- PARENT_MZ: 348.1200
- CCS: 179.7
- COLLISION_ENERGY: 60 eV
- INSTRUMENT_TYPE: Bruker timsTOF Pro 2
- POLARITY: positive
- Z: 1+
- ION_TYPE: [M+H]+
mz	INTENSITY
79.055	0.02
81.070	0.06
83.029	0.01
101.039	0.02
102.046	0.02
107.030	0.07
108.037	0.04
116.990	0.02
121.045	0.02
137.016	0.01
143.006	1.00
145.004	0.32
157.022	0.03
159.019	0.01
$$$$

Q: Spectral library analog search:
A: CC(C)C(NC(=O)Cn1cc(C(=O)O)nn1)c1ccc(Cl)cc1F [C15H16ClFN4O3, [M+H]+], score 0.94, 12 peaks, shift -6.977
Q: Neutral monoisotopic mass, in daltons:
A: 347.1122
Q: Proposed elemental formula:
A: C16H23ClFNO2S
Q: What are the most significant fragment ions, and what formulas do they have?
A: 143.006 C7H5ClF+, 108.037 C7H5F+, 107.030 C7H4F+, 81.070 C6H9+
Q: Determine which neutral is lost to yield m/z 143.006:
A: C9H19NO2S
Q: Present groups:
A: sulfone; secondary amine; benzene ring; aryl fluoride; aryl chloride
Q: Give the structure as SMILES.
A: CC(C)C(NCC1CCS(=O)(=O)CC1)c1ccc(Cl)cc1F
